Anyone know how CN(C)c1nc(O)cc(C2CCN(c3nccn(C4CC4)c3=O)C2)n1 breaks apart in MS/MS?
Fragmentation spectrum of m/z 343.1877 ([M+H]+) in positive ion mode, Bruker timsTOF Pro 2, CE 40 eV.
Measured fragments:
{"moz": [343.189, 256.109, 228.114, 192.114, 180.114, 164.119, 164.082, 122.060], "int": [16, 33, 14, 100, 98, 17, 63, 66]}
CCS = 180.2
